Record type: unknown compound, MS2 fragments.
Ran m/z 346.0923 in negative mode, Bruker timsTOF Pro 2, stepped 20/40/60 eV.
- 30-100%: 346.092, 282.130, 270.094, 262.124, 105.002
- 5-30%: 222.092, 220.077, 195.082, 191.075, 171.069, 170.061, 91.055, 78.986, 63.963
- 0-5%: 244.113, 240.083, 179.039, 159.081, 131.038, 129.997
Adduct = [M-H]-
Formula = C18H18FNO3S
Name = N-[1-(2-fluorophenyl)-2-phenylethyl]-1,1-dioxo-1lambda6-thietane-2-carboxamide
Smiles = O=C(NC(Cc1ccccc1)c1ccccc1F)C1CCS1(=O)=O
